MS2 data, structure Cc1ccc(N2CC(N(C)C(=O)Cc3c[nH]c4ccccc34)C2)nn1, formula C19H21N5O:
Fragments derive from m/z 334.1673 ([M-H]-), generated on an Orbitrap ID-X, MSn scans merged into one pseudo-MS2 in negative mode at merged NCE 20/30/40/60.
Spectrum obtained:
#	m/z	norm. int.
1	108.0566	39
2	128.0503	8
3	130.0661	25
4	142.0661	41
5	148.0877	20
6	170.0610	28
7	187.0874	100
8	334.1662	17
